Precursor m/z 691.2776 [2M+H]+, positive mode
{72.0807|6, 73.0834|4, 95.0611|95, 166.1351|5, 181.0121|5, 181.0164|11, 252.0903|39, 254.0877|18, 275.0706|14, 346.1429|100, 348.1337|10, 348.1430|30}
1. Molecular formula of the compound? C17H20ClN5O
2. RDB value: 10
3. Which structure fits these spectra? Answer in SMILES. CCCN(Cc1nnc(-c2ccccc2Cl)o1)Cc1c[nH]nc1C
4. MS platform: Bruker timsTOF Pro 2
5. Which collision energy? 20/40/60 eV combined
6. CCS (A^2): 251.8
